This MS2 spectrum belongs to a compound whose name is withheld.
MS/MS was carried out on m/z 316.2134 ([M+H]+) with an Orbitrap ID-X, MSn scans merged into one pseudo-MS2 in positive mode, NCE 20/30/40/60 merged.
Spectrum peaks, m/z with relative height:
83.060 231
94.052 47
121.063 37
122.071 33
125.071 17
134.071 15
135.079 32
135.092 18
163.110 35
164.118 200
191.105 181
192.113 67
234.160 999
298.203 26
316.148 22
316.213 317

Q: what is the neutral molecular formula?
C17H25N5O
Elucidated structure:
n1(C)ccnc1C1(O)CCN(c2cc(CC(C)C)ncn2)CC1
